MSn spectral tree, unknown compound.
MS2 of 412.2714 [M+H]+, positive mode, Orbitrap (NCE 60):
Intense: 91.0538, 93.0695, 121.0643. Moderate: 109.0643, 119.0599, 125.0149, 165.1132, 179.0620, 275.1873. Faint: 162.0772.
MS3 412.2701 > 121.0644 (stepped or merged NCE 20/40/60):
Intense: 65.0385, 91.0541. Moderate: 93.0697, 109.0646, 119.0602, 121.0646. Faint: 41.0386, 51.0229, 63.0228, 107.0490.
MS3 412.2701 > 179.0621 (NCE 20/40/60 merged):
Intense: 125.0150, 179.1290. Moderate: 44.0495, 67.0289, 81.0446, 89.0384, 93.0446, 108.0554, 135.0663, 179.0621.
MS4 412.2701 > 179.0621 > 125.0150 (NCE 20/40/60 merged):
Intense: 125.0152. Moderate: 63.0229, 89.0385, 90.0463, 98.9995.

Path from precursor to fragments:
C23H34N5O2+ -(C15H25N5O)-> C8H9O+
Q: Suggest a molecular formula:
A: C23H33N5O2
Q: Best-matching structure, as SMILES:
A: CCCNc1cc(N2CCC(CCC(=O)NCc3ccccc3OC)CC2)ncn1
Q: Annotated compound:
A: N-[(2-METHOXYPHENYL)METHYL]-3-{1-[6-(PROPYLAMINO)PYRIMIDIN-4-YL]PIPERIDIN-4-YL}PROPANAMIDE
